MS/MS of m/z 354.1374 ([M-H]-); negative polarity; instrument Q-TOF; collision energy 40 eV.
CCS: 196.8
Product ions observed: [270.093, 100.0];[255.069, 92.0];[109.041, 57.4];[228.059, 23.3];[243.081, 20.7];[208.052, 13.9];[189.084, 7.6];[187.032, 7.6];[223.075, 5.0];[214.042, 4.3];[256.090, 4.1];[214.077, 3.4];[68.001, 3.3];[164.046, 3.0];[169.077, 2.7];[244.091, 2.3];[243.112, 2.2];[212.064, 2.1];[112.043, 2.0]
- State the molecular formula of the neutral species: C18H18FN5O2
- Structure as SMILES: Cc1cc(C)n(-c2ccc(C(=O)NCc3nnc(C4CC4)o3)cc2F)n1
